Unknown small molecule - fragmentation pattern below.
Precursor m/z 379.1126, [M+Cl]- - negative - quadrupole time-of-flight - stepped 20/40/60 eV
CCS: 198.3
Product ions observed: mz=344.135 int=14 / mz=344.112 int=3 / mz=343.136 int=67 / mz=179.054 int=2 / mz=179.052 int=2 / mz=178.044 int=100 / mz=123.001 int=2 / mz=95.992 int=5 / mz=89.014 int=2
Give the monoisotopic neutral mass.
344.1419
Give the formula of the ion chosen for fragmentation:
C16H20ClN6OS-
What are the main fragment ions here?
343.136 C16H19N6OS-; 178.044 C8H8N3S-
Q: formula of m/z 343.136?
C16H19N6OS-
Deduce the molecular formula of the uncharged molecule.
C16H20N6OS
Inferred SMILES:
CCc1nc(NCc2nnc(C3CCOCC3)[nH]2)c2ccsc2n1
